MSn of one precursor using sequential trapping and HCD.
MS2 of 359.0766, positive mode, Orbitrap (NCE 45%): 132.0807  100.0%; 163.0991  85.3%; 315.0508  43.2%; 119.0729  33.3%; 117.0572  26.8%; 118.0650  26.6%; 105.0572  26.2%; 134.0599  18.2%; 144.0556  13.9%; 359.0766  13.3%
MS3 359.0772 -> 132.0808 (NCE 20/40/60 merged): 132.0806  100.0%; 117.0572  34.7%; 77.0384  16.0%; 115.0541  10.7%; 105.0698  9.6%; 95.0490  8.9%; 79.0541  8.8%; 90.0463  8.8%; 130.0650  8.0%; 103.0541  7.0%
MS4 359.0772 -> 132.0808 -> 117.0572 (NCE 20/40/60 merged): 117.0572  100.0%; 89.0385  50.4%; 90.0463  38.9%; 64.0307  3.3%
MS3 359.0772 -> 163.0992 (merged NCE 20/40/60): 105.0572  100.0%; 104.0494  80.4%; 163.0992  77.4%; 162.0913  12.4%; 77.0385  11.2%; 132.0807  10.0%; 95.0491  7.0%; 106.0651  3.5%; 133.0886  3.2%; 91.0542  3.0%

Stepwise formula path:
C16H15ClF3N2O2+ -(C7H5ClF3NO2)-> C9H10N+ -(CH3)-> C8H7N+
C16H15ClF3N2O2+ -(C6H2ClF3NO)-> C10H13NO+
1. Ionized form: [M+H]+
2. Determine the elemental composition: C16H14ClF3N2O2
3. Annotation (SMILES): FC(F)(F)c1cnc(Oc2ccc(N3CCOCC3)cc2)c(Cl)c1
4. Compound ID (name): 4-(4-{[3-chloro-5-(trifluoromethyl)-2-pyridinyl]oxy}phenyl)morpholine
